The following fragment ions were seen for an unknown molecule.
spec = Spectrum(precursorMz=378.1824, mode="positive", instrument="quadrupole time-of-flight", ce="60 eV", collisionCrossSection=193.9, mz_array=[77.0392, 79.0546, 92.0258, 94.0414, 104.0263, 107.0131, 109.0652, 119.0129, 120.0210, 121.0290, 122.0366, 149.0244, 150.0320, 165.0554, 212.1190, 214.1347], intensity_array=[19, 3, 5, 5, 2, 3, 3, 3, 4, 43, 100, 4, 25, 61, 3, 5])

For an [M+H]+ ion, the uncharged species has mass 378.1824 - 1.0073 = 377.1751 Da.
Within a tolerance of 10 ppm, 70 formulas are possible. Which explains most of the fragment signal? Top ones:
C19H24FN3O4 +0.1 ppm, 100%
C20H28NO4P -1.2 ppm, 100%
C15H23N9OS +1.3 ppm, 100%
C22H23N3O3 +3.1 ppm, 100%
Fragment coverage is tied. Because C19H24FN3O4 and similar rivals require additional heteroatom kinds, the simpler C22H23N3O3 is chosen (+3.1 ppm; RDBE 13).
Here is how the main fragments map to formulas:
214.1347 C13H16N3+, loss of C9H8O3
212.1190 C13H14N3+, loss of C9H10O3
165.0554 C9H9O3+, loss of C13H15N3
150.0320 C11H4N+, loss of C11H20N2O3
149.0244 C8H5O3+, loss of C14H19N3
121.0290 C7H5O2+, loss of C15H19N3O
119.0129 C7H3O2+, loss of C15H21N3O
79.0546 C6H7+, loss of C16H17N3O3
77.0392 C6H5+, loss of C16H19N3O3; phenyl
Parts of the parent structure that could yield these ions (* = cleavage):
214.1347 *Nc1c(C)c(C2CC2)nn1-c1ccccc1
212.1190 *Nc1c(C)c(C2CC2)nn1-c1ccccc1
165.0554 *C(=O)c1cccc(OC)c1OC
79.0546 *c1ccccc1
Everything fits COc1cccc(C(=O)Nc2c(C)c(C3CC3)nn2-c2ccccc2)c1OC, a C22H23N3O3 molecule.
